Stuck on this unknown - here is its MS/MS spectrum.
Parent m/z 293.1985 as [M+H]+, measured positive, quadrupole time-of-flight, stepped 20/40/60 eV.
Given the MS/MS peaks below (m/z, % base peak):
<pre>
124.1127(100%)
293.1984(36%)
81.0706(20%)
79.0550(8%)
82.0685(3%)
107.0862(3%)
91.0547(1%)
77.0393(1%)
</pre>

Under [M+H]+, neutral M equals 293.1985 - 1.0073 = 292.1912 Da.
Of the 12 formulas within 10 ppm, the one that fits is C15H24N4O2 (+4.4 ppm, RDBE 6).
Consistent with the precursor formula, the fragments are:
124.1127 C8H14N+, loss of C7H11N3O2
81.0706 C6H9+, loss of C9H16N4O2
79.0550 C6H7+, loss of C9H18N4O2
Fragment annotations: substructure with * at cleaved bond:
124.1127 *C1CC2CCCCC2N1
81.0706 *C1CCCCC1*
79.0550 *C1CCCCC1*
Identified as N-[(3-ethyl-1,2,4-oxadiazol-5-yl)methyl]-N-methyl-octahydro-1H-indole-2-carboxamide (C15H24N4O2); SMILES: C1CCCC2CC(C(=O)N(C)Cc3nc(CC)no3)NC12
A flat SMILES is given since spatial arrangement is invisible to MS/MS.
